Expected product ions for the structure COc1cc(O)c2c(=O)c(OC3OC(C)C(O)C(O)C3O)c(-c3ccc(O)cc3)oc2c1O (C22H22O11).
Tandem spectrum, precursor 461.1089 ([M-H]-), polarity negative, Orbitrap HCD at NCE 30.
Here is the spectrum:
|m/z|Rel. Int.|Annotation|
|---|---|---|
|315.049|100|C16H11O7-|
|314.041|36|C16H10O7-|
|300.026|16|C15H8O7-|
|299.018|8|C15H7O7-|
|149.045|3|C5H9O5-|
|89.024|2|C3H5O3-|
